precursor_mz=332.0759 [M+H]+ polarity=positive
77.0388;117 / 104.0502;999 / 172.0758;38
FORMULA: C17H14FNO3S
PRECURSOR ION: C17H15FNO3S+
DIAGNOSTIC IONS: 77.0388 = phenyl
SMILES: Cc1oc(-c2ccccc2)nc1CS(=O)(=O)c1ccc(F)cc1
NAME: 4-[(4-fluorobenzenesulfonyl)methyl]-5-methyl-2-phenyl-1,3-oxazole
INSTRUMENT: Bruker timsTOF Pro 2
COLLISION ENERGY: 60 eV
CCS: 174.5
